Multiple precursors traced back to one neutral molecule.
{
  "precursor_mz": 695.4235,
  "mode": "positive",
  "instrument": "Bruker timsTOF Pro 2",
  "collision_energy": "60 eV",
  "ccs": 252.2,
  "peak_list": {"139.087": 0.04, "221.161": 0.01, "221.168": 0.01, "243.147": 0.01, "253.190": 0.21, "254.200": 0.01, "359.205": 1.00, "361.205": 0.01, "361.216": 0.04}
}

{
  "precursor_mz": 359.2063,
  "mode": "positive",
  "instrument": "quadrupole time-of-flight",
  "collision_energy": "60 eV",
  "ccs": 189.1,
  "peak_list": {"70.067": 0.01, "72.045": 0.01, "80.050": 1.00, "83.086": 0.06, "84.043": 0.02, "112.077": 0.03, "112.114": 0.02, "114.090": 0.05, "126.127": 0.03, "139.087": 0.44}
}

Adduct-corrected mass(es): 336.2171 from 695.4235 as [2M+Na]+; 336.2171 from 359.2063 as [M+Na]+.
{"formula": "C17H28N4O3", "fragments": "from the [2M+Na]+ precursor, 359.205 C17H28N4NaO3+; 253.190 C14H25N2O2+; 139.087 C7H11N2O+", "smiles": "C1C(OC)CN(CC(=O)N(C)C2CCCCC2)C1c1nnc(C)o1"}
